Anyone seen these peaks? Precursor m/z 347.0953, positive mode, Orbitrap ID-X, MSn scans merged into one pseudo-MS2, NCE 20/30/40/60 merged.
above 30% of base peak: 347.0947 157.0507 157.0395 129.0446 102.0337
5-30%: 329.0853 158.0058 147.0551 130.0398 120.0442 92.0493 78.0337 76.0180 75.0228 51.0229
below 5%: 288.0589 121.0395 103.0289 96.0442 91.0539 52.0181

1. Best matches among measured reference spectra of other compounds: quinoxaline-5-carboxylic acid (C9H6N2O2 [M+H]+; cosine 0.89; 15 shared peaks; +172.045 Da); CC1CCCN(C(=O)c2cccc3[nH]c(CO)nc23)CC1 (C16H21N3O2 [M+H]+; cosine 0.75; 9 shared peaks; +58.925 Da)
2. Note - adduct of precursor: [M+H]+
3. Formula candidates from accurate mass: C11H18N6O3S2 (-0.5 ppm), C10H17ClF6N2O2 (-0.7 ppm), C11H15F5N4OS (-1.9 ppm), C19H14N4OS (-2.3 ppm), C19H20ClO2P (-2.7 ppm); 49 CHNOPSFCl formulas within 5 ppm
4. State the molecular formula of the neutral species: C19H14N4OS
5. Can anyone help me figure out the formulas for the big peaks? 329.0853 C19H13N4S+, 157.0395 C9H5N2O+, 129.0446 C8H5N2+, 102.0337 C7H4N+, 75.0228 C6H3+
6. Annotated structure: Cc1nc(-c2ccccc2NC(=O)c2ccc3nccnc3c2)cs1
